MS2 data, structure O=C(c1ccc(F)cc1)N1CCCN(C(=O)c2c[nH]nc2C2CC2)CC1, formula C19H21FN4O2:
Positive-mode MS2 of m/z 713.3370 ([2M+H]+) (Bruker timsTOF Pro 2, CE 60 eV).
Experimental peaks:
	135.056 / 100
	107.060 / 14 C6H7N2+
	223.123 / 9
	223.118 / 4 C10H15N4O2+
	223.113 / 2
CCS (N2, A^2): 253.2
